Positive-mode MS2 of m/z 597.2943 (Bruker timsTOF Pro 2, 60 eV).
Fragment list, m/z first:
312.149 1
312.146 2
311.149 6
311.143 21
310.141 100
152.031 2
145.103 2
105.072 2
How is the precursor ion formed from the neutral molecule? [2M+Na]+
Deduce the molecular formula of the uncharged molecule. C17H21NO3
2D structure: Cc1ccc(CC(CO)CNC(=O)c2ccoc2C)cc1
